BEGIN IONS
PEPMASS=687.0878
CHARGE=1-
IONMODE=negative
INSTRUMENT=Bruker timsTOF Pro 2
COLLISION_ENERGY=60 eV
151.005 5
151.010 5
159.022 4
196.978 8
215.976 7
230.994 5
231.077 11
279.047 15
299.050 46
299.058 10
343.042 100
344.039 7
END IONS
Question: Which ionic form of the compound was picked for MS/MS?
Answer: [2M-H]-
Question: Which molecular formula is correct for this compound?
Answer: C13H13FN2O6S
Question: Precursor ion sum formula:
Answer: C26H25F2N4O12S2-
Question: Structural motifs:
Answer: carboxylic acid, sulfonamide, benzene ring, pyrrolidine, aryl fluoride
Question: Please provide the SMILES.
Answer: CC1CN(S(=O)(=O)c2cc3oc(=O)[nH]c3cc2F)CC1C(=O)O
